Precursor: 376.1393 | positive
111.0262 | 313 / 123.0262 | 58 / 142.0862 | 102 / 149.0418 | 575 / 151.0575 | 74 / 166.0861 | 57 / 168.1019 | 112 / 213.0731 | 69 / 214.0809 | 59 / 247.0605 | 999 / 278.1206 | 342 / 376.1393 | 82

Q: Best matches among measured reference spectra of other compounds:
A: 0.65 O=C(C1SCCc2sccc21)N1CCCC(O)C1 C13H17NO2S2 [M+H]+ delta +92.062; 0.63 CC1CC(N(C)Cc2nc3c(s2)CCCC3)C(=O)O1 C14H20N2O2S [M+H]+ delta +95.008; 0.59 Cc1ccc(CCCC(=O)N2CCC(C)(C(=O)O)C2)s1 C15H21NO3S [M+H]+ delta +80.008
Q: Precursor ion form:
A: [M+H]+
Q: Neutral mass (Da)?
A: 375.1327
Q: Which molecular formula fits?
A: C20H25NO2S2
Q: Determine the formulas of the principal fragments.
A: 278.1206 C15H20NO2S+; 247.0605 C14H15S2+; 151.0575 C9H11S+; 149.0418 C9H9S+; 142.0862 C7H12NO2+
Q: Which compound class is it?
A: Organoheterocyclic compounds > Piperidines > Piperidinecarboxylic acids and derivatives
Q: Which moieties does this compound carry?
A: carboxylic acid; tertiary amine; piperidine; thiophene
Q: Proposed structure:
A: Cc1ccsc1C(=CCCN1CCCC(C(=O)O)C1)c1sccc1C
Q: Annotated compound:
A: tiagabine
Q: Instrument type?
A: Orbitrap ID-X
Q: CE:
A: NCE 30%
